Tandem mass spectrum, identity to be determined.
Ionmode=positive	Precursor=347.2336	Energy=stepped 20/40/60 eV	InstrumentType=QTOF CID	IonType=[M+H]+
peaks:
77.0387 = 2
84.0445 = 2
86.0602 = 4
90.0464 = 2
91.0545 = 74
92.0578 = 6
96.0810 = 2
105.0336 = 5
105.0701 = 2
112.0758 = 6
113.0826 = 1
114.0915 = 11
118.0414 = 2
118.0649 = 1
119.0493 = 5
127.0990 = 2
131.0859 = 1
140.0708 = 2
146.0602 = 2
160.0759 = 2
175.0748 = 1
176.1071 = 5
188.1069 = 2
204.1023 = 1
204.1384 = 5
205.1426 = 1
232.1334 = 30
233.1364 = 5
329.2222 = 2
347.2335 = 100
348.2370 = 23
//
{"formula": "C20H30N2O3", "rdbe": "7", "smiles": "CC1CN(C(=O)c2ccc(CN3CCC(CO)CC3)cc2)CCCO1"}
